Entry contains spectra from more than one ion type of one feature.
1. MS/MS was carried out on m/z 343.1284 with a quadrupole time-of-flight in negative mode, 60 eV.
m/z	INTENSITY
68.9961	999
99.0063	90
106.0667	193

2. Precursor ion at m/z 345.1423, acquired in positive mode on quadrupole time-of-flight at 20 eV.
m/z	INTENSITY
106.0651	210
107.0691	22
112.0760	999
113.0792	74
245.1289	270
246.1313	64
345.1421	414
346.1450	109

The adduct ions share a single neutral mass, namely 344.1357 from 343.1284 as [M-H]-; 344.1350 from 345.1423 as [M+H]+.
Formula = C16H19F3N2O3
Fragments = from the [M+H]+ precursor, 245.1289 C14H17N2O2+, 112.0760 C6H10NO+, 106.0651 C7H8N+
Name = 1-methyl-6-oxo-N-{4-[(2,2,2-trifluoroethoxy)methyl]phenyl}piperidine-2-carboxamide
Smiles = CN1C(=O)CCCC1C(=O)Nc1ccc(COCC(F)(F)F)cc1
